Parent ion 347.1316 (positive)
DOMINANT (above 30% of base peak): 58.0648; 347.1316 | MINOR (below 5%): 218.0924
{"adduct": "[M+H]+", "neutral_mass": "346.1241", "candidate_formulas": "C11H24ClFN4O3S (+0.5 ppm), C17H16F2N4O2 (+0.6 ppm), C17H24F2OS2 (+1.9 ppm), C14H29Cl2O3P (+3.4 ppm), C16H21ClF2N2O2 (-4.7 ppm); 39 CHNOPSFCl formulas within 5 ppm", "formula": "C17H16F2N4O2", "fragments": "58.0648 C3H8N+", "groups": "tertiary amine; urea; benzene ring; aryl fluoride", "smiles": "CN(C)Cc1noc2ccc(NC(=O)Nc3c(F)cccc3F)cc12", "instrument": "Orbitrap ID-X", "collision_energy": "20% (normalized)"}
